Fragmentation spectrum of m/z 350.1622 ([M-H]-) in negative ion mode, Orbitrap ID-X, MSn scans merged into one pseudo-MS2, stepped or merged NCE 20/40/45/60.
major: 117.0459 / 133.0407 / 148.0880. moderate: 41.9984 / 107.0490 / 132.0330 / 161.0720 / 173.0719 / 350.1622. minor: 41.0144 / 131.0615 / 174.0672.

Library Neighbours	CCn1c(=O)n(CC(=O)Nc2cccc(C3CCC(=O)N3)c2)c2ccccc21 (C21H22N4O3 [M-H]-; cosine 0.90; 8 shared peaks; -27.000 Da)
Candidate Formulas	C19H21N5O2 (-0.1 ppm), C15H26FNO7 (+0.4 ppm), C13H26ClF4N3O (-1.6 ppm), C14H21F4N5O (+3.6 ppm); 20 CHNOPSFCl formulas within 5 ppm
Formula	C19H21N5O2
Fragments	161.0720 C9H9N2O-; 148.0880 C8H10N3-; 133.0407 C7H5N2O-; 132.0330 C7H4N2O-; 117.0459 C7H5N2-
Rdbe	12
Smiles	CCn1c(=O)n(CC(=O)Nc2cnc(CC3CC3)nc2)c2ccccc21
